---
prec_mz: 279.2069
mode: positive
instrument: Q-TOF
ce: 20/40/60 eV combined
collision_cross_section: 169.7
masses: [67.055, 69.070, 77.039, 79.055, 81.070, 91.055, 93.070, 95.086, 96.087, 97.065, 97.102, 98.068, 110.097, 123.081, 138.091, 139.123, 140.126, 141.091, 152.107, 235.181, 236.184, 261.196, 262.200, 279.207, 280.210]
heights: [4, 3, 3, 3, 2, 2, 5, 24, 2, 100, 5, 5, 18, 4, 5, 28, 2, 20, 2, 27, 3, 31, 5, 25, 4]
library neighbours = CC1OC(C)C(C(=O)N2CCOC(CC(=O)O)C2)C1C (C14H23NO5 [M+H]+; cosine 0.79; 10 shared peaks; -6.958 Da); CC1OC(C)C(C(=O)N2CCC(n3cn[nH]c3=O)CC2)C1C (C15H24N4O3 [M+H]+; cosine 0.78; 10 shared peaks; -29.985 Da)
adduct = [M+H]+
neutral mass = 278.1994
candidate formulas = C16H26N2O2 (+0.7 ppm), C13H27FN2O3 (-3.4 ppm), C11H27ClN6 (+3.8 ppm), C14H31O3P (-5.2 ppm), C15H31ClO2 (-5.9 ppm); 8 CHNOPSFCl formulas within 10 ppm
formula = C16H26N2O2
fragments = 261.196 C16H25N2O+; 235.181 C14H23N2O+; 141.091 C8H13O2+; 139.123 C8H15N2+; 110.097 C7H12N+; 97.065 C6H9O+; 95.086 C7H11+; 93.070 C7H9+
neutral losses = H2O (water) to 261.196
smiles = C1CCC(C#N)(CNC(=O)C2C(C)OC(C)C2C)CC1
